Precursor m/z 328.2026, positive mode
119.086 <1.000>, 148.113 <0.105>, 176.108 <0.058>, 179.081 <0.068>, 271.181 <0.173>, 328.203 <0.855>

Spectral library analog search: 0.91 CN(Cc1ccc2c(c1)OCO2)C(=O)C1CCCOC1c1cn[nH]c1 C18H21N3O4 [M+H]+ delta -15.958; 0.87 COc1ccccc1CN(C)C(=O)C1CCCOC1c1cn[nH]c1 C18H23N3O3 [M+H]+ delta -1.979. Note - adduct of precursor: [M+H]+. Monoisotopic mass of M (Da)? 327.1947. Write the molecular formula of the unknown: C19H25N3O2. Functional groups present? amide, benzene ring, pyrazole. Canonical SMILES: Cc1cccc(CN(C)C(=O)C2CCCOC2c2cn[nH]c2)c1C. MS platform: Bruker timsTOF Pro 2. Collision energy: 20 eV. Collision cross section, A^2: 177.0.
